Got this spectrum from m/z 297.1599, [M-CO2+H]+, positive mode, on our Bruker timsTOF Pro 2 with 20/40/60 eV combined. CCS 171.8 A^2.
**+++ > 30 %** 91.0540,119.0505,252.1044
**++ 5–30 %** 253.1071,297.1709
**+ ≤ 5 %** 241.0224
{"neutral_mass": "340.1423", "precursor_ion": "C18H21N2O2+", "fragments": "252.1044 C16H14NO2+, 119.0505 C8H7O+, 91.0540 C7H7+", "neutral_losses": "C2H7N (dimethylamine or ethylamine) to 252.1044", "diagnostic_ions": "91.0540 = benzyl/tropylium", "formula": "C19H20N2O4", "rdbe": "11", "groups": "ester; amide; benzene ring; pyridine", "smiles": "CN(C)C(=O)c1cccc(COC(=O)c2cc3c([nH]c2=O)CCC3)c1"}
